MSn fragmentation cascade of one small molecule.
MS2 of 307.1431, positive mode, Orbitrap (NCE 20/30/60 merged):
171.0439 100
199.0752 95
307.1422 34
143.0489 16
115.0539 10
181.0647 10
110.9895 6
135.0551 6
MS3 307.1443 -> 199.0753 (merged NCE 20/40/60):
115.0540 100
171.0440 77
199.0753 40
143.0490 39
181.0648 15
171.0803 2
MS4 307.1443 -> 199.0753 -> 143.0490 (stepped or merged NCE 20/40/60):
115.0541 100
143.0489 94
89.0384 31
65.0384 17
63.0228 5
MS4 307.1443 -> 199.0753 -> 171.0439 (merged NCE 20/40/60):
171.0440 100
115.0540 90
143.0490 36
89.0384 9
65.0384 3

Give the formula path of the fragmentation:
C19H19N2O2+ -(C6H8N2)-> C13H11O2+ -(C3H4O)-> C10H7O+
C19H19N2O2+ -(C6H8N2)-> C13H11O2+ -(C2H4)-> C11H7O2+
{"adduct": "[M+H]+", "formula": "C19H18N2O2", "smiles": "CCOc1ccc2ccccc2c1C(=O)Nc1cc(C)ccn1"}
